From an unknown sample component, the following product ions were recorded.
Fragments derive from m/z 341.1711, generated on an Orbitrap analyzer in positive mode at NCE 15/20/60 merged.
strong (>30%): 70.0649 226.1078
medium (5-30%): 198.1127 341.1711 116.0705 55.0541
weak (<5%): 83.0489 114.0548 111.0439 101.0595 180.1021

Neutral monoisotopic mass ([M+H]+): 341.1711 - 1.0073 = 340.1638 Da
25 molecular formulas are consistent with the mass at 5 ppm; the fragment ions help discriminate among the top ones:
C16H24N2O6 +1.1 ppm, 100%
C14H26F2N2O3S +1.8 ppm, 99%
C9H22ClFN10O -3.6 ppm, 64%
C10H25N6O5P +4.2 ppm, 99%
Final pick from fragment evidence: C16H24N2O6, at +1.1 ppm, RDBE 6.
Proposed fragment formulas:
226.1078 C11H16NO4+, loss of C5H9NO2
198.1127 C10H16NO3+, loss of C6H9NO3
116.0705 C5H10NO2+, loss of C11H15NO4
114.0548 C5H8NO2+, loss of C11H17NO4
83.0489 C5H7O+, loss of C11H18N2O5
70.0649 C4H8N+, loss of C12H17NO6; pyrrolinium (proline/pyrrolidine immonium)
55.0541 C4H7+, loss of C12H18N2O6
Assign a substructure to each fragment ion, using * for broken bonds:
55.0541 *CCCC*
Conclusion: Miridesap, C16H24N2O6, O=C(O)C1CCCN1C(=O)CCCCC(=O)N1CCCC1C(=O)O.
